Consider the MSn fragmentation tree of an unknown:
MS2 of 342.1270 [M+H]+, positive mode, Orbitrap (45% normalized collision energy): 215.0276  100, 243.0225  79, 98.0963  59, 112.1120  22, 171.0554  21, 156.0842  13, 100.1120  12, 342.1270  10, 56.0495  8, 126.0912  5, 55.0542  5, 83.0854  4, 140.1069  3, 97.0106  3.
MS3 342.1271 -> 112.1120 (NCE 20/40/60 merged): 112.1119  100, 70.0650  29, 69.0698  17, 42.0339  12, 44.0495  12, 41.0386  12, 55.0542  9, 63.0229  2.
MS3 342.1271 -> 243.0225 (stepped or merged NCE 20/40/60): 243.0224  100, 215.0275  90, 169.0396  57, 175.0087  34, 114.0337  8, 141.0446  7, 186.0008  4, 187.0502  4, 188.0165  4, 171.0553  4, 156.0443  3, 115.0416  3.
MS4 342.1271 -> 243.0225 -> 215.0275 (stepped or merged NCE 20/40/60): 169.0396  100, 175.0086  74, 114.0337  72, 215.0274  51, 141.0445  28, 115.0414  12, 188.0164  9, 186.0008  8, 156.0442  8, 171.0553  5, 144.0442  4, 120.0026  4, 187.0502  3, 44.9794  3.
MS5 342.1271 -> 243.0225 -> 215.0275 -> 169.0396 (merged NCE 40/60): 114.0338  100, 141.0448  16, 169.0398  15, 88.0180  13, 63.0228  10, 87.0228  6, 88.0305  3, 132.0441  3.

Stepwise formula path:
C18H20N3O2S+ -(C11H6N2O2S)-> C7H14N+
C18H20N3O2S+ -(C6H13N)-> C12H7N2O2S+ -(CO)-> C11H7N2OS+ -(CH2S)-> C10H5N2O+
1. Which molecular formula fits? C18H19N3O2S
2. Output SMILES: CC1CCN(C(=O)CSc2ncnc3c2oc2ccccc23)CC1
